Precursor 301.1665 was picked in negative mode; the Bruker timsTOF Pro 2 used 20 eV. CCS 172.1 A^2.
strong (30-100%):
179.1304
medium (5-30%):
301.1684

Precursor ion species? [M-H]-. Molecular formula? C16H22N4O2. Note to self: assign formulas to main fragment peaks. 179.1304 C9H15N4-. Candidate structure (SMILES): c1(CCC(=O)N2CCN(CC)C(c3ncc[nH]3)C2)ccoc1. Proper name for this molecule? 1-[4-ethyl-3-(1H-imidazol-2-yl)piperazin-1-yl]-3-(furan-3-yl)propan-1-one.
